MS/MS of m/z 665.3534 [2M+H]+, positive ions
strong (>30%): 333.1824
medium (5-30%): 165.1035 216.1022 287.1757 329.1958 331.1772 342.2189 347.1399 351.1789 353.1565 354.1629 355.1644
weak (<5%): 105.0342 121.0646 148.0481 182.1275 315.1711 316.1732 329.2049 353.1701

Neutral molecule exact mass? 332.1736. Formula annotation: C18H24N2O4. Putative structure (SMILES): CC(C)C(NC(=O)C1CCN(C(=O)c2ccccc2)CC1)C(=O)O. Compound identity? (2R)-2-[(1-benzoylpiperidin-4-yl)formamido]-3-methylbutanoic acid. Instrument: Bruker timsTOF Pro 2. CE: 40 eV. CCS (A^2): 255.7.
